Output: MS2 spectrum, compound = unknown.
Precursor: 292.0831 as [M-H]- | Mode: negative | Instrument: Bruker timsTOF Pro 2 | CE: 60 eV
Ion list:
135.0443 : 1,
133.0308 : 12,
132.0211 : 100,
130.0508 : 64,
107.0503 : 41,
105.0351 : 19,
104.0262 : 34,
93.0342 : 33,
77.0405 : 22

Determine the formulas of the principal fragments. 133.0308 C8H5O2-; 132.0211 C8H4O2-; 130.0508 C5H8NO3-; 107.0503 C7H7O-; 105.0351 C7H5O-; 104.0262 C7H4O-; 93.0342 C6H5O-; 77.0405 C6H5-. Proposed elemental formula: C14H15NO6. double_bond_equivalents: 8. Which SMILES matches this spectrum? O=C(O)C1COCCN1C(=O)Cc1ccc2c(c1)OCO2.
